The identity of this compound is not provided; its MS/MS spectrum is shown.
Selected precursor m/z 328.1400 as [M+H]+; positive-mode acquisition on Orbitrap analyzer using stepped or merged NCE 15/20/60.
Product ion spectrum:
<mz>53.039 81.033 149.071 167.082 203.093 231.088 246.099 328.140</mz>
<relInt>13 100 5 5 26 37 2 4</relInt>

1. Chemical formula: C16H17N5O3
2. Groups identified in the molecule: amide, furan, pyrazole
3. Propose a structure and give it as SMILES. O=C(Cn1ncn2nc3c(c2c1=O)CCCC3)NCc1ccco1
